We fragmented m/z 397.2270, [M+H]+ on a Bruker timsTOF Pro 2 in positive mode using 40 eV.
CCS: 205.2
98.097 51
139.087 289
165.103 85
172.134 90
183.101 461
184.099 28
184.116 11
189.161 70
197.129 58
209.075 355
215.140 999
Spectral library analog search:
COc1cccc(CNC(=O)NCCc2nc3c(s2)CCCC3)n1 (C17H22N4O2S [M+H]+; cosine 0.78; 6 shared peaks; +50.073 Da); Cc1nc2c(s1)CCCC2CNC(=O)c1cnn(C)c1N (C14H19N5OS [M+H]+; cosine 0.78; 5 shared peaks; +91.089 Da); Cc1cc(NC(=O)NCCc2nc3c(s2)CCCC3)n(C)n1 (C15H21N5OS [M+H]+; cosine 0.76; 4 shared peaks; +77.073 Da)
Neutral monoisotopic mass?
396.2195
Possible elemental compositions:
C17H26F2N8O (-0.1 ppm), C19H32N4O3S (+0.5 ppm), C19H35ClF2N2S (+5.0 ppm), C21H30F2N2O3 (-6.9 ppm); 59 CHNOPSFCl formulas within 10 ppm
Which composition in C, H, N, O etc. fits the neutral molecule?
C19H32N4O3S
What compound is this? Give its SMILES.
COCC(O)CN1CCC(NC(=O)Nc2nc3c(s2)CCCCCC3)CC1
